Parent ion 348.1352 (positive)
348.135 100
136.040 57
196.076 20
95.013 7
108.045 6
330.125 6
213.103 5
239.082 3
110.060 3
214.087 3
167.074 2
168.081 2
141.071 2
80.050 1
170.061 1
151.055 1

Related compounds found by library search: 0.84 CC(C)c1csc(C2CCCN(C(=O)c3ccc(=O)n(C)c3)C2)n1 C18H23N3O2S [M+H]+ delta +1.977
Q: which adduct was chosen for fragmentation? [M+H]+
Candidate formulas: C20H17N3O3 (+2.7 ppm), C13H27Cl2NO5 (+3.7 ppm), C15H18ClN7O (+5.1 ppm); 77 CHNOPSFCl formulas within 10 ppm
Empirical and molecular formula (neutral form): C20H17N3O3
Assign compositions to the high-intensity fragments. 330.125 C20H16N3O2+, 239.082 C14H11N2O2+, 213.103 C13H13N2O+, 196.076 C13H10NO+, 136.040 C7H6NO2+, 110.060 C6H8NO+, 108.045 C6H6NO+
Predicted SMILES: Cn1cc(C(=O)Nc2cccc(-c3ccc4c(c3)CCO4)n2)ccc1=O
MS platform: Bruker timsTOF Pro 2
CE: stepped 20/40/60 eV
CCS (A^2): 188.1
